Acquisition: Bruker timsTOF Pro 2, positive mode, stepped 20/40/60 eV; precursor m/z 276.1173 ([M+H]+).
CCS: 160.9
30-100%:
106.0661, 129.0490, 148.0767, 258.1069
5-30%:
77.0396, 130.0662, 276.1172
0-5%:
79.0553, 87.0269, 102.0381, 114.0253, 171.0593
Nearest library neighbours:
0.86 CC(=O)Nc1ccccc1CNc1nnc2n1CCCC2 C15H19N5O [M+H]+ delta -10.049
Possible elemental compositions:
C14H17N3OS (+2.9 ppm), C6H13F4N7O (-6.4 ppm), C16H18ClNO (+8.5 ppm), C11H21N3OS2 (-9.4 ppm); 26 CHNOPSFCl formulas within 10 ppm
Which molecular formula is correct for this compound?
C14H17N3OS
Functional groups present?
amide, benzene ring, thiazole
Structure, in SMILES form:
CCc1cnc(NCc2ccccc2NC(C)=O)s1
